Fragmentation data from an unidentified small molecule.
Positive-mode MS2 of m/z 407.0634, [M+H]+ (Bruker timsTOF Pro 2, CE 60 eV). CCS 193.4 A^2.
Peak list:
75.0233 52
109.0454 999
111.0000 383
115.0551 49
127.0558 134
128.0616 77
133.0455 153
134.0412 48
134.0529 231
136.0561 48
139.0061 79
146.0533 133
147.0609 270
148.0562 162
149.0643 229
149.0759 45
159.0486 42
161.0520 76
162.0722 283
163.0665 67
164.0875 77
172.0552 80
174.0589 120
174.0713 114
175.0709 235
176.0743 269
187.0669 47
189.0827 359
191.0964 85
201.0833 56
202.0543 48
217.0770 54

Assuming [M+H]+, what neutral mass results? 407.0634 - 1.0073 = 406.0561 Da.
Filtering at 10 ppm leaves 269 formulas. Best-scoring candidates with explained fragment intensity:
C12H16ClFN8OS2 0.0 ppm, 100%
C16H11FN4O8 +0.1 ppm, 100%
C14H13F3N4O5S +0.6 ppm, 100%
C17H10ClF3N6O +1.1 ppm, 100%
C19H16ClFN2O3S +1.7 ppm, 100%
C16H11FN4O8 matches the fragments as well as C19H16ClFN2O3S; still, the formula is C19H16ClFN2O3S (+1.7 ppm, RDBE 12).
Can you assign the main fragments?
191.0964 C11H12FN2+, loss of C8H5ClO3S
189.0827 C11H10FN2+, loss of C8H7ClO3S
147.0609 C10H8F+, loss of C9H9ClN2O3S
134.0529 C9H7F+, loss of C10H10ClN2O3S
133.0455 C9H6F+, loss of C10H11ClN2O3S
111.0000 C6H4Cl+, loss of C13H13FN2O3S
109.0454 C7H6F+, loss of C12H11ClN2O3S; fluorobenzyl
Candidate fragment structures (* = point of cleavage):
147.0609 *C1(c2cc(F)ccc2C)CC1
134.0529 *c1ccc(F)cc1C1(*)CC1
133.0455 *c1ccc(F)cc1C1(*)CC1
111.0000 *c1ccc(Cl)cc1
Formula C19H16ClFN2O3S - structure n1oc(CS(=O)(=O)c2ccc(Cl)cc2)nc1C1(c2cc(F)ccc2C)CC1.
